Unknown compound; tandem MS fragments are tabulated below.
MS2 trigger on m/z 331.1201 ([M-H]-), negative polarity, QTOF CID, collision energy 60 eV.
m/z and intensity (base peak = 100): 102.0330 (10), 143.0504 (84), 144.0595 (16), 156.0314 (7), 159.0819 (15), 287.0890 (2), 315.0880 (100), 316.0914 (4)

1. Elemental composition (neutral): C19H16N4O2
2. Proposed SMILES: CC(C)c1ccc(-c2nn3c(=O)[nH]c4ccccc4c3nc2=O)cc1
